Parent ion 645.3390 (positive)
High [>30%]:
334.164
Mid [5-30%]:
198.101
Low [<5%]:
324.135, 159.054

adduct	[2M+Na]+
neutral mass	311.1746
formula	C17H21N5O
groups	amide, benzene ring, imidazole, pyrazole
smiles	CCCn1c(NC(=O)Cn2nc(C)cc2C)nc2ccccc21
name	2-(3,5-dimethyl-1H-pyrazol-1-yl)-N-(1-propyl-1H-1,3-benzodiazol-2-yl)acetamide
instrument	Bruker timsTOF Pro 2
collision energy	stepped 20/40/60 eV
ccs	248.5
